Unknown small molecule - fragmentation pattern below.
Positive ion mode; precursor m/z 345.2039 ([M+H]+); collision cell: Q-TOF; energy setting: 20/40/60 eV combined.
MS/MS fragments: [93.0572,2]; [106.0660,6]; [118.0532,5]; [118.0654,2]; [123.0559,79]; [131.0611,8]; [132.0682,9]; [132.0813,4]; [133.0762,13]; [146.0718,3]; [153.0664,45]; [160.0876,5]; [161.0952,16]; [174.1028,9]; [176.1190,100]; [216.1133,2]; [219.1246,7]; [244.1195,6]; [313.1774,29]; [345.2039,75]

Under [M+H]+, neutral M equals 345.2039 - 1.0073 = 344.1966 Da.
Searched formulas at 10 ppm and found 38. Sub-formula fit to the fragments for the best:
C17H24N6O2 +1.6 ppm, 100%
C14H25FN6O3 -1.7 ppm, 89%
C15H29N4O3P -3.2 ppm, 89%
C17H29FN2O2S +9.4 ppm, 89%
The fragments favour C17H24N6O2 (+1.6 ppm; RDBE 9).
How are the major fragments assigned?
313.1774 C16H21N6O+, loss of methanol (CH4O)
176.1190 C10H14N3+, loss of C7H11N3O2
174.1028 C10H12N3+, loss of C7H13N3O2
153.0664 C7H9N2O2+, loss of C10H16N4
133.0762 C8H9N2+, loss of C9H16N4O2
132.0682 C8H8N2+, loss of C9H17N4O2
123.0559 C6H7N2O+, loss of C11H18N4O
Q: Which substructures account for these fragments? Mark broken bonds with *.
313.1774 *Cc1nn(C)cc1C(=O)N1CCCC1c1ccc(N(C)C)nn1
176.1190 *CCCC(*)c1ccc(N(C)C)nn1
174.1028 *CCCC(*)c1ccc(N(C)C)nn1
153.0664 *C(=O)c1cn(C)nc1COC
Best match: 6-{1-[3-(methoxymethyl)-1-methyl-1H-pyrazole-4-carbonyl]pyrrolidin-2-yl}-N,N-dimethylpyridazin-3-amine (C17H24N6O2), SMILES COCc1nn(C)cc1C(=O)N1CCCC1c1ccc(N(C)C)nn1
